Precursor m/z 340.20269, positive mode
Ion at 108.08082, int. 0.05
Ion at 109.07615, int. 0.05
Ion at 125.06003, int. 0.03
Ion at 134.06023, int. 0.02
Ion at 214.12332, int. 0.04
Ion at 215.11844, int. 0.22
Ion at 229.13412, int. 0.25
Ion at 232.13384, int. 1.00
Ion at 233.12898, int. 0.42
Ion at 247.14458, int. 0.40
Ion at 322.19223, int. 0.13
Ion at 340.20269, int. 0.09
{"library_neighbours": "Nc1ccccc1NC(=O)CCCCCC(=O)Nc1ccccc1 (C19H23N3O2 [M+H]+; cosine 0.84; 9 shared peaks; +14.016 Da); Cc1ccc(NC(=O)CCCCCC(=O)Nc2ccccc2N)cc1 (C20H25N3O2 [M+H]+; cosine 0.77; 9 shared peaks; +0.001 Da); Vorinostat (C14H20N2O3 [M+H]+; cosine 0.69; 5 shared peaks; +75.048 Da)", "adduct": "[M+H]+", "formula": "C20H25N3O2", "instrument": "Orbitrap ID-X", "collision_energy": "NCE 20%"}
